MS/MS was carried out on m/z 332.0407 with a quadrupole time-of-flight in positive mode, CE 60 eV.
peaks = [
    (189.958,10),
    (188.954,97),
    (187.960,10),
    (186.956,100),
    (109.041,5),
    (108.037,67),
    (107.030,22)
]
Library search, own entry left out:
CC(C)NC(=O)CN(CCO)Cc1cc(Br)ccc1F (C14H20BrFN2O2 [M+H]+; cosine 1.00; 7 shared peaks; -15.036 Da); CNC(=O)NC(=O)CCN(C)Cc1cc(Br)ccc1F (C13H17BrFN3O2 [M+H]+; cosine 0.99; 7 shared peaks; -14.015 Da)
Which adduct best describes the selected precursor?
[M+H]+
MolecularFormula:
C12H15BrFN3O2
Peak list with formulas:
186.956 C7H5BrF+, 108.037 C7H5F+, 107.030 C7H4F+
What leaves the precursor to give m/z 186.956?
C5H11N3O2
Functional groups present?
amide, imide, tertiary amine, urea, benzene ring, aryl fluoride, aryl bromide
2D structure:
c1cc(Br)cc(CN(C)CCC(=O)NC(N)=O)c1F
